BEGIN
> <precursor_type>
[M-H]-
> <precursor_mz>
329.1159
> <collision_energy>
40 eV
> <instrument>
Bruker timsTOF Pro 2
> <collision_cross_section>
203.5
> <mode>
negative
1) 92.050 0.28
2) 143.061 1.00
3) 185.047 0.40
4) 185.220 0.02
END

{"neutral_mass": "330.1229", "candidate_formulas": "C18H14N6O (+0.8 ppm), C12H21F3N2O3S (+2.1 ppm), C9H23ClN6O3S (-2.8 ppm); 61 CHNOPSFCl formulas within 10 ppm", "formula": "C18H14N6O", "groups": "amide, benzene ring, pyrazole", "smiles": "O=C(Nc1cccc(-c2nnc[nH]2)c1)c1ccn(-c2ccccc2)n1"}
